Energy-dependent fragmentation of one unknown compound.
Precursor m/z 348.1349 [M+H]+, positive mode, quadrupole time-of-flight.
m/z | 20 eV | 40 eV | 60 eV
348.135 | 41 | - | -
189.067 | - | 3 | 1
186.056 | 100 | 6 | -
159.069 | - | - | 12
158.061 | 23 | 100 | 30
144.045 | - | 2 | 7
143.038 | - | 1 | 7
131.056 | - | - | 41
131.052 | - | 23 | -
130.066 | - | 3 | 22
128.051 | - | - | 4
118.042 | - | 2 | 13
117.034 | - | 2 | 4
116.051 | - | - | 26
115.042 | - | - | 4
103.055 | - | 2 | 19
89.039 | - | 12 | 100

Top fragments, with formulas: 159.069 C10H9NO+; 158.061 C10H8NO+; 130.066 C9H8N+; 116.051 C8H6N+; 103.055 C8H7+; 89.039 C7H5+. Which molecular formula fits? C20H17N3O3. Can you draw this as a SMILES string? COCc1ccc(-c2noc(-c3cc4ccccc4c(=O)n3C)n2)cc1.
